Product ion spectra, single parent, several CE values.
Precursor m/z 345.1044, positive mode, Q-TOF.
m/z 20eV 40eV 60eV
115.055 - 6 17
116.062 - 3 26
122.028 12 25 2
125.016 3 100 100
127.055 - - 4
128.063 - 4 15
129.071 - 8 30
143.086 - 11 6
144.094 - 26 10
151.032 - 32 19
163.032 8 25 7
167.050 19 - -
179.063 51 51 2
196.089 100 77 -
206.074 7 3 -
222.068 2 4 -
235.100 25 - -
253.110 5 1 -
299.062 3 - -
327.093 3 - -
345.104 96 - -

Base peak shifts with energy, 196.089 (C11H15ClN+) first, then 125.016 (C7H6Cl+) at the top of the ramp.
- Identify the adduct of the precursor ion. [M+H]+
- MolecularFormula: C15H21ClN2O3S
- Which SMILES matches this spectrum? CCS(=O)(=O)NCC(=O)N1CCCCC1c1cccc(Cl)c1
